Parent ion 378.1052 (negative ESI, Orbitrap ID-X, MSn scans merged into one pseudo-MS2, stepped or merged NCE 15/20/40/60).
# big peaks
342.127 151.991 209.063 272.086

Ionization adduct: [M+Cl]-. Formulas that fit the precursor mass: C18H18F5N (-0.4 ppm), C9H23FN7O2PS (+0.7 ppm), C18H21N3O2S (+1.0 ppm), C10H25N5O4S2 (+2.9 ppm), C23H18FNO (-4.2 ppm); 28 CHNOPSFCl formulas within 5 ppm. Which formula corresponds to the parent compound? C18H21N3O2S. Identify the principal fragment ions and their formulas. 342.127 C18H20N3O2S-, 272.086 C14H14N3OS-, 209.063 C9H11N3OS-. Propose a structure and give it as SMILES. C(C)(C)C(=O)Nc1ccc(SCC(=O)c2ccc(C)cc2C)nn1.
